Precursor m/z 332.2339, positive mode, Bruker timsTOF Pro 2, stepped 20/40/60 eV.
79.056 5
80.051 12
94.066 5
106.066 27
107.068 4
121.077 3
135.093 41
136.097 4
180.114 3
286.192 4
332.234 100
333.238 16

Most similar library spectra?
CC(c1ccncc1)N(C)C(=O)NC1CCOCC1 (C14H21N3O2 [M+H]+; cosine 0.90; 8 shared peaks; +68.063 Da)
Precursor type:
[M+H]+
Neutral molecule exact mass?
331.2260
Neutral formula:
C19H29N3O2
Formula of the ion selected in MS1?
C19H30N3O2+
Losses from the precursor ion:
C2H6O (ethanol) to 286.192
Which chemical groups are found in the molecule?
urea, pyridine
Translate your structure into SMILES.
CCOC1CC(NC(=O)N(C)C(C)c2ccncc2)C12CCCC2
